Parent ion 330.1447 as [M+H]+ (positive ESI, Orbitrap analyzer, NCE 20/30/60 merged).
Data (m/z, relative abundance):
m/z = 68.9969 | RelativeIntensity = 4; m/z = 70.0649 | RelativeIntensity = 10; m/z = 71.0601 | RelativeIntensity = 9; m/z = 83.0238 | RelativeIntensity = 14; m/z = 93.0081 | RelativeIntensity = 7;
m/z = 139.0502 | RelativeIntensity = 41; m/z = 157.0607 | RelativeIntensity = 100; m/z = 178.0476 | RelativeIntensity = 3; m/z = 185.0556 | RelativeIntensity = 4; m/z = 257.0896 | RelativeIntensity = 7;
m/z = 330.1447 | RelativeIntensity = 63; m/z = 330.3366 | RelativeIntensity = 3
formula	C17H19N3O4
smiles	CCC1CN(C(=O)c2nc(OC)cc(OC)n2)c2ccccc2O1
